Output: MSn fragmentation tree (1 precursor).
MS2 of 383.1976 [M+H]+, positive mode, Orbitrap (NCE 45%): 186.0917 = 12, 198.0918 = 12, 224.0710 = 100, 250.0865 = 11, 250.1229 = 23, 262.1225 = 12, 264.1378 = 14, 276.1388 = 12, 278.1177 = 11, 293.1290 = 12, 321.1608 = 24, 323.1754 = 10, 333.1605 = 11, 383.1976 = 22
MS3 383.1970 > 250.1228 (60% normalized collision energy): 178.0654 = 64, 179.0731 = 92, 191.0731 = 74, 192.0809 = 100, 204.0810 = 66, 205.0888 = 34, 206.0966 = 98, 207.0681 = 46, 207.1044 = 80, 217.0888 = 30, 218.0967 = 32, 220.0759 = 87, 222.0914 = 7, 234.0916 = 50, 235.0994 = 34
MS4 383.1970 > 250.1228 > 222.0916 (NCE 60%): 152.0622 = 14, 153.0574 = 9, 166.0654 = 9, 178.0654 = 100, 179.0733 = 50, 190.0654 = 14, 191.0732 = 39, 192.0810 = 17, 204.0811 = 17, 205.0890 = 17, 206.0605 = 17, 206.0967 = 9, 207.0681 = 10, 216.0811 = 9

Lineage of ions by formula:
C22H27N2O4+ -(C5H11NO3)-> C17H16NO+ -(C2H4)-> C15H12NO+
1. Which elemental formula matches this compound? C22H26N2O4
2. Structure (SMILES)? CC=C1CN2CCC34C(=Nc5ccc(OC)cc53)C2CC1C4(CO)C(=O)OC
3. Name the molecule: Nerbobscurine
